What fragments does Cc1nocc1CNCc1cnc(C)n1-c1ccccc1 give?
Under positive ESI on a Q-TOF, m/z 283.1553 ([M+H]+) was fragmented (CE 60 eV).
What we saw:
large (> 30 %) | 91.055; 117.058; 118.065; 130.066; 103.055
medium (5–30 %) | 159.092 [C10H11N2+]; 171.092 [C11H11N2+]; 77.039 [C6H5+]; 115.054; 89.040; 93.058; 104.049
small (≤ 5 %) | 68.050 [C4H6N+]; 90.047; 129.058; 170.085 [C11H10N2+]; 83.061 [C4H7N2+]; 156.067 [C10H8N2+]; 186.103 [C11H12N3+]; 132.081
Collision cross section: 165.0
